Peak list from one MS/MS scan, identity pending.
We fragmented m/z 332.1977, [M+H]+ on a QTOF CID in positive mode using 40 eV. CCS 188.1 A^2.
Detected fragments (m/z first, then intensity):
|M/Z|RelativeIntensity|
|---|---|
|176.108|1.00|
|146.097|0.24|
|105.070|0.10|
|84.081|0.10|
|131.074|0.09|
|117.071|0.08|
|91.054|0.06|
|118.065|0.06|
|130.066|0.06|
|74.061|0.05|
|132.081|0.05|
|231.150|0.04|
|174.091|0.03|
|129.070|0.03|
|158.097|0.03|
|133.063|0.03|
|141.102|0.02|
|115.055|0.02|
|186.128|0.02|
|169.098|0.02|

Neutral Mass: 331.1896
Fragments: 176.108 C11H14NO+; 146.097 C10H12N+; 131.074 C9H9N+; 105.070 C8H9+; 84.081 C5H10N+
Diagnostic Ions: 91.054 = benzyl/tropylium
Formula: C18H25N3O3
Rdbe: 8
Groups: amide, lactam, tertiary amine, benzene ring, morpholine
Smiles: O=C(CN1CCOC(c2ccccc2)C1)NC1CCCCNC1=O
